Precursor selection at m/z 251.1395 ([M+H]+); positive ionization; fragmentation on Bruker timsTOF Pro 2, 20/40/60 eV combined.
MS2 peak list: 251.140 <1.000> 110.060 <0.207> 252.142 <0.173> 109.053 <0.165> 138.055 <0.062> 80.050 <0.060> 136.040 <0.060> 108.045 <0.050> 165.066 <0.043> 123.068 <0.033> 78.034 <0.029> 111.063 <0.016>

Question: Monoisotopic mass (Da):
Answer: 250.1317
Question: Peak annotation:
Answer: 138.055 C7H8NO2+, 110.060 C6H8NO+, 109.053 C6H7NO+
Question: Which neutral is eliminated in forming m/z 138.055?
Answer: C6H11NO
Question: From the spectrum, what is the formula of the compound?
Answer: C13H18N2O3
Question: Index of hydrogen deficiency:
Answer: 6
Question: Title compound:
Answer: 4-(2,2-dimethylmorpholine-4-carbonyl)-1-methyl-1,2-dihydropyridin-2-one
Question: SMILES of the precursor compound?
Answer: Cn1ccc(C(=O)N2CCOC(C)(C)C2)cc1=O
